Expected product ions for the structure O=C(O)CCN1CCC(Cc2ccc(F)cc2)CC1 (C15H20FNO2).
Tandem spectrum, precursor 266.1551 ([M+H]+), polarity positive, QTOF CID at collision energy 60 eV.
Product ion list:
over 30%: 109.0454 [C7H6F+]
5 to 30%: 83.0303 96.0817 [C6H10N+] 135.0611 [C9H8F+]
up to 5%: 82.0661 [C5H8N+] 115.0548 123.0611 [C8H8F+] 133.0455 [C9H6F+]
CCS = 165.1
